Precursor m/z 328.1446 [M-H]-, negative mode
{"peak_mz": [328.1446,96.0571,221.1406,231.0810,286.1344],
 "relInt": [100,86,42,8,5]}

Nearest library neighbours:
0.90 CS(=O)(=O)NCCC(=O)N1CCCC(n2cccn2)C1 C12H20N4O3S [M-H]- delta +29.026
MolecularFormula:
C13H23N5O3S
Can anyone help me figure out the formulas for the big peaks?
286.1344 C11H20N5O2S-, 231.0810 C9H15N2O3S-, 221.1406 C11H17N4O-, 96.0571 C4H6N3-
SMILES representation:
Cc1nc(C)n(C2CCCN(C(=O)CCNS(C)(=O)=O)C2)n1
Instrument:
Bruker timsTOF Pro 2
CE:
20 eV
CCS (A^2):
175.3
